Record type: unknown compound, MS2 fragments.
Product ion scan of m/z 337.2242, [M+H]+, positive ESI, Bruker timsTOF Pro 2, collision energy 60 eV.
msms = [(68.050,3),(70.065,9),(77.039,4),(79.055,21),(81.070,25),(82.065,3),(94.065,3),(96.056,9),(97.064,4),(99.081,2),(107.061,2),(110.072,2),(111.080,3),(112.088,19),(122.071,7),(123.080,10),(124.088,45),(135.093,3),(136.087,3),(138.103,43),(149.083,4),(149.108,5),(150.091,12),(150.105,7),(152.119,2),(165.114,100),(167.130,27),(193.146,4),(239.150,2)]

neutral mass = 336.2161
fragments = 165.114 C8H13N4+, 138.103 C7H12N3+, 124.088 C6H10N3+
formula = C17H28N4O3
rdbe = 6
groups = amide
smiles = CC(OCC1CCCCO1)C(=O)N1CCn2c(nnc2C(C)C)C1
